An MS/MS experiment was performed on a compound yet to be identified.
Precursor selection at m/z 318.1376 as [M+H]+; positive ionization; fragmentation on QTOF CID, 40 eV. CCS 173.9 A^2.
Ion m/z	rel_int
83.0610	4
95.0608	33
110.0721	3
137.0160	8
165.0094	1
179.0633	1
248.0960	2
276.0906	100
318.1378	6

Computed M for [M+H]+: 318.1376 - 1.0073 = 317.1303
Accurate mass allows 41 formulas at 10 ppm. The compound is C17H20ClN3O (+2.6 ppm, 9 rings plus double bonds).
Diagnostic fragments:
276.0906 C14H15ClN3O+, loss of C3H6
137.0160 C8H6Cl+, loss of C9H15N3O
110.0721 C5H8N3+, loss of C12H13ClO
95.0608 C5H7N2+, loss of C12H14ClNO
83.0610 C4H7N2+, loss of C13H14ClNO
Give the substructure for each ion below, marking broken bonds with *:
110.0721 *NCc1cncn1C
95.0608 *Cc1cncn1C
83.0610 *c1cncn1C
Identified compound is 1-(3-chlorophenyl)-3-methyl-N-[(1-methyl-1H-imidazol-5-yl)methyl]cyclobutane-1-carboxamide; C17H20ClN3O; CC1CC(C(=O)NCc2cncn2C)(c2cccc(Cl)c2)C1
